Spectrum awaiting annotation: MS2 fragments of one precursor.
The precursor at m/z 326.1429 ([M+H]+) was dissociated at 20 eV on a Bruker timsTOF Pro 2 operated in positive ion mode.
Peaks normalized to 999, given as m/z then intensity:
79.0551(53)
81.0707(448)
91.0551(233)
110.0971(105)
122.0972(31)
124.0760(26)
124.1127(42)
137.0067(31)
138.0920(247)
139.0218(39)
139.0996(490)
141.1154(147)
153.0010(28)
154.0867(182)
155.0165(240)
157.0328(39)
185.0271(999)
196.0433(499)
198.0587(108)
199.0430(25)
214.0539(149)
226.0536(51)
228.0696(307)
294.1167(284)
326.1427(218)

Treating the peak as [M+H]+ leaves a neutral of 326.1429 - 1.0073 = 325.1356 Da.
Accurate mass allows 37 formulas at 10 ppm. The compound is C16H23NO4S (+2.6 ppm, 6 rings plus double bonds).
Proposed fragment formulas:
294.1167 C15H20NO3S+, loss of methanol (CH4O)
228.0696 C10H14NO3S+, loss of C6H10O
196.0433 C9H10NO2S+, loss of C7H14O2
185.0271 C8H9O3S+, loss of C8H15NO
139.0996 C8H13NO+, loss of C8H11O3S
138.0920 C8H12NO+, loss of C8H12O3S
81.0707 C6H9+, loss of C10H15NO4S
Interpreted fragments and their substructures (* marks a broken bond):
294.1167 *Cc1ccccc1S(=O)(=O)N1CCOCC2(CCC2)C1
185.0271 *S(=O)(=O)c1ccccc1COC
139.0996 *N1CCOCC2(CCC2)C1
138.0920 *N1CCOCC2(CCC2)C1
Verdict: COCc1ccccc1S(=O)(=O)N1CCOCC2(CCC2)C1 (formula C16H23NO4S).
